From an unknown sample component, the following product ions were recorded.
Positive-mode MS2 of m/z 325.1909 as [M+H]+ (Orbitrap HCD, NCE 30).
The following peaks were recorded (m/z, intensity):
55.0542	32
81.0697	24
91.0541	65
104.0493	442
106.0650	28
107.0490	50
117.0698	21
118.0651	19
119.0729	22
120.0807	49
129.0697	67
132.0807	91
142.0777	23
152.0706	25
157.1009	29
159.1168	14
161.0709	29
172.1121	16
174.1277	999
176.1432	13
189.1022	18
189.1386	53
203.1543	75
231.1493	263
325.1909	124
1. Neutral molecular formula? C20H24N2O2
2. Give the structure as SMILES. CCCCCC(=NNC(=O)COc1ccccc1)c1ccccc1
3. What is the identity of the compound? 2-PHENOXY-N'-[(1Z)-1-PHENYLHEXYLIDENE]ACETOHYDRAZIDE
